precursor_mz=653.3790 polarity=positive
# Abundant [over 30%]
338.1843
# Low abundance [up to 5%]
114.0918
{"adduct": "[2M+Na]+", "formula": "C18H25N3O2", "fragments": "338.1843 C18H25N3NaO2+", "smiles": "COC1CC(C(=O)NCCc2c[nH]c3cc(C)ccc23)N(C)C1", "name": "(2S,4S)-4-methoxy-1-methyl-N-[2-(6-methyl-1H-indol-3-yl)ethyl]pyrrolidine-2-carboxamide", "instrument": "Bruker timsTOF Pro 2", "collision_energy": "60 eV", "ccs": "252.7"}
